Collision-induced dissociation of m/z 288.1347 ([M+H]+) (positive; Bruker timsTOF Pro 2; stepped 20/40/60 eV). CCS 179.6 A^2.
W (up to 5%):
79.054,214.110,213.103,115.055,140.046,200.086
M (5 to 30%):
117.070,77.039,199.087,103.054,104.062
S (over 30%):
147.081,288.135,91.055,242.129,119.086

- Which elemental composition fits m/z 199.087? C12H11N2O+
- Can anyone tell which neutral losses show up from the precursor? CH2O2 (formic acid (or H2O + CO)) to 242.129
- Which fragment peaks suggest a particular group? 91.055 = benzyl/tropylium; 77.039 = phenyl
- Which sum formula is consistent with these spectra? C15H17N3O3
- Unsaturation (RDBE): 9
- Compound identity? 2-{4-[3-(propan-2-yl)benzamido]-1H-pyrazol-1-yl}acetic acid
- Write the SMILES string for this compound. CC(C)c1cccc(C(=O)Nc2cnn(CC(=O)O)c2)c1
